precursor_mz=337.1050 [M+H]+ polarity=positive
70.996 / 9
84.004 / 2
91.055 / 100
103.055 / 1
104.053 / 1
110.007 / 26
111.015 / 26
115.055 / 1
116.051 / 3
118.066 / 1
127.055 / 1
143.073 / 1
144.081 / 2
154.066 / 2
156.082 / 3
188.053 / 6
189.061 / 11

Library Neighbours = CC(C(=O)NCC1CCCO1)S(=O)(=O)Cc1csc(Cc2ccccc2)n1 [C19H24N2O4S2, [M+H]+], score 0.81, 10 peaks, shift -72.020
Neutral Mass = 336.0966
Candidate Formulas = C16H20N2O2S2 (+3.3 ppm), C9H20F3N4O2PS (-5.8 ppm), C12H18ClFN4O4 (-7.0 ppm); 93 CHNOPSFCl formulas within 10 ppm
Formula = C16H20N2O2S2
Fragments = 189.061 C11H11NS+; 188.053 C11H10NS+; 111.015 C5H5NS+; 110.007 C5H4NS+; 91.055 C7H7+
Diagnostic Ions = 91.055 = benzyl/tropylium
Smiles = CCCNC(=O)CS(=O)Cc1csc(Cc2ccccc2)n1
Instrument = Bruker timsTOF Pro 2
Collision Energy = 60 eV
Ccs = 176.3
